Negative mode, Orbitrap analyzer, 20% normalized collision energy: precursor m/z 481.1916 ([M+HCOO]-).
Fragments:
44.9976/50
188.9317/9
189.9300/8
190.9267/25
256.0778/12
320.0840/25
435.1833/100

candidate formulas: C24H28N4O2S (+0.2 ppm), C11H27F3N10O3S (-1.5 ppm), C14H34FN4O6PS (+3.0 ppm); 83 CHNOPSFCl formulas within 5 ppm
formula: C24H28N4O2S
smiles: Cc1ccc(CNC(=O)c2ccc(-n3ccnc3SCC(=O)NC(C)(C)C)cc2)cc1
